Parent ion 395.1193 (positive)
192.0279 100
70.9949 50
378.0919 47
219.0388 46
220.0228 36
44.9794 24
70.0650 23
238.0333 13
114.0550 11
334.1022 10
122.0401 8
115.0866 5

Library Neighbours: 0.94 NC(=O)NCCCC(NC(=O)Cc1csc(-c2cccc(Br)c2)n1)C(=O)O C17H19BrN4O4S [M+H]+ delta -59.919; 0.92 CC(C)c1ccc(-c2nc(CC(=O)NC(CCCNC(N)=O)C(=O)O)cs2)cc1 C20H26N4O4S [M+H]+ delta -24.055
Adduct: [M+H]+
Formula: C17H19FN4O4S
Rdbe: 10
Groups: carboxylic acid; amide; urea; benzene ring; thiazole; aryl fluoride
Smiles: NC(=O)NCCCC(NC(=O)Cc1csc(-c2ccccc2F)n1)C(=O)O
Instrument: Orbitrap ID-X, MSn scans merged into one pseudo-MS2
Collision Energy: NCE 20/30/40/60 merged
